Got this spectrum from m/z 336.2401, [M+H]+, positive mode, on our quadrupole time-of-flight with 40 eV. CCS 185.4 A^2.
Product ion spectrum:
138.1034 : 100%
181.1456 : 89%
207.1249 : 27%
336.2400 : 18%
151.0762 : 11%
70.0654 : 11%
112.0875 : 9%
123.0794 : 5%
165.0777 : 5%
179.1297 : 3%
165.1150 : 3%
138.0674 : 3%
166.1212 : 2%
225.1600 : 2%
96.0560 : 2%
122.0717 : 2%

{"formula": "C17H29N5O2", "groups": "urea", "smiles": "CC1CC(CNC(=O)N2CCn3c(C(C)C)nnc3C2C)CCO1"}
